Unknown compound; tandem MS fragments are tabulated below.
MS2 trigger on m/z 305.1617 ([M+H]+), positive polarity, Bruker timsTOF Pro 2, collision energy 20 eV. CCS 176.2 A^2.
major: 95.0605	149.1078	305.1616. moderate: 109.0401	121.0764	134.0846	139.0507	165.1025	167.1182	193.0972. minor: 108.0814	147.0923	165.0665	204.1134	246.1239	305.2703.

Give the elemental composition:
C15H20N4O3
Detected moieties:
amide, pyrazole
Compound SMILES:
Cc1onc(C)c1NC(=O)C1CCCOC1c1cnn(C)c1
